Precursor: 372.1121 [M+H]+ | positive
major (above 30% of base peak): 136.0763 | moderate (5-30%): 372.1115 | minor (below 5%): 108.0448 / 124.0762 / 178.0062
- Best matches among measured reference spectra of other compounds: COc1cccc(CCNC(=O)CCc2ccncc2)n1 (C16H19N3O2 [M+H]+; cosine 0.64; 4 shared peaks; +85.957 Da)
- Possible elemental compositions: C17H17N5O3S (-1.0 ppm), C11H20Cl2FN7O2 (+2.3 ppm), C19H18ClN3O3 (+3.1 ppm), C12H23ClFN5OS2 (+8.5 ppm), C10H17F3N7O3P (-9.3 ppm); 113 CHNOPSFCl formulas within 10 ppm
- Formula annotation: C19H18ClN3O3
- Molecular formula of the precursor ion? C19H19ClN3O3+
- Which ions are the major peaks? 136.0763 C8H10NO+
- Present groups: amide, benzene ring, pyridine, aryl chloride
- Write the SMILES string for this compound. CCn1cccc(CNC(=O)c2c(-c3ccccc3Cl)noc2C)c1=O
- Assigned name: 3-(2-chlorophenyl)-N-[(1-ethyl-2-oxo-1,2-dihydropyridin-3-yl)methyl]-5-methyl-1,2-oxazole-4-carboxamide
- Instrument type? Bruker timsTOF Pro 2
- Energy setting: 20 eV
- Collision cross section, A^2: 182.9
